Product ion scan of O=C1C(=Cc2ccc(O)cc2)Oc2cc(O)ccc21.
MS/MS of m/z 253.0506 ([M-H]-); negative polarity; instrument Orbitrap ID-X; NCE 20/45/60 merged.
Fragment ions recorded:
91.0186 12
93.0343 3
117.0344 12
133.0294 5
135.0087 8
153.0192 4
180.0577 3
197.0603 2
208.0525 3
223.0394 5
224.0474 5
253.0497 100
